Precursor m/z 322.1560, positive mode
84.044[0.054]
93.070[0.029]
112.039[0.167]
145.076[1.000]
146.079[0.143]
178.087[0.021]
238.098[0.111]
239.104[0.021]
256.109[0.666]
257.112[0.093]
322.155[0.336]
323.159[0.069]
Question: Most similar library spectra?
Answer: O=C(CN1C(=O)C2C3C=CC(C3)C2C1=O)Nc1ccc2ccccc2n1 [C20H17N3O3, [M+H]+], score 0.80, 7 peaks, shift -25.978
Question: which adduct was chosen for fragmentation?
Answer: [M+H]+
Question: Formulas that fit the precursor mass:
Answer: C13H24ClF4NO (+1.5 ppm), C19H19N3O2 (+3.1 ppm), C11H23F4N3OS (-3.3 ppm), C11H20F5N3O2 (+3.6 ppm); 34 CHNOPSFCl formulas within 10 ppm
Question: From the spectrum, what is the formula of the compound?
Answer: C19H19N3O2
Question: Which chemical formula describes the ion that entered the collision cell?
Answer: C19H20N3O2+
Question: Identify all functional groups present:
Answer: amide, benzene ring, pyridine
Question: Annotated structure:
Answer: O=C(CNC(=O)C1CC2C=CC1C2)Nc1cccc2cccnc12
Question: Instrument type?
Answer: Bruker timsTOF Pro 2
Question: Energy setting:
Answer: 20 eV
Question: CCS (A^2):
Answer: 174.8
